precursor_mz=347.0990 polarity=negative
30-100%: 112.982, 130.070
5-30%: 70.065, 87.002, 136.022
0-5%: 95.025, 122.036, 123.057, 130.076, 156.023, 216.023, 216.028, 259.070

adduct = [M-H]-
candidate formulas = C16H14F6N2 (+0.5 ppm), C12H22F2O7S (+2.4 ppm), C14H22FN2O3PS (-2.9 ppm), C16H20N4OS2 (-4.5 ppm); 100 CHNOPSFCl formulas within 10 ppm
formula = C16H20N4OS2
smiles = CC1SCCN(C(=O)NCc2nnc(-c3ccccc3)s2)C1C
instrument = Bruker timsTOF Pro 2
collision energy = 40 eV
ccs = 187.2
